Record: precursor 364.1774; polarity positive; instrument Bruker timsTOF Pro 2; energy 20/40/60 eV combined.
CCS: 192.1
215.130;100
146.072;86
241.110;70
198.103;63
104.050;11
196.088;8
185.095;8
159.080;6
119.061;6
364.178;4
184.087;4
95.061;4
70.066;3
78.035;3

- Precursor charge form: [M+H]+
- Possible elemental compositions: C13H27F2NO8 (-1.0 ppm), C20H21N5O2 (+1.6 ppm), C16H29NO6S (-4.0 ppm), C14H26ClN5O4 (+7.7 ppm), C25H21N3 (-9.4 ppm); 56 CHNOPSFCl formulas within 10 ppm
- Formula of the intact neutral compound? C20H21N5O2
- Assigned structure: COc1ccc(NC(=O)N2CCCC2c2nc(-c3ccccc3)n[nH]2)cc1
